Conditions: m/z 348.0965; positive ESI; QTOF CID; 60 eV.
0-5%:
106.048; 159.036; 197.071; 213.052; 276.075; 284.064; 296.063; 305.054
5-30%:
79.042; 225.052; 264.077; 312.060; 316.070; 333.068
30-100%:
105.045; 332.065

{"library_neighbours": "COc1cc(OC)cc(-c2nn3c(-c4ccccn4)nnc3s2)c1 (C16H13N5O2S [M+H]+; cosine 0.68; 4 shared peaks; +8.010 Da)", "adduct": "[M+H]+", "candidate_formulas": "C13H14N7O3P (-1.0 ppm), C17H12F3N3O2 (+3.1 ppm), C19H13N3O4 (-4.0 ppm), C13H18ClF4NO3 (-5.5 ppm), C17H18ClN3OS (+9.5 ppm); 89 CHNOPSFCl formulas within 10 ppm", "formula": "C17H12F3N3O2", "smiles": "COc1ccccc1Oc1cc(C(F)(F)F)nc(-c2cccnc2)n1"}
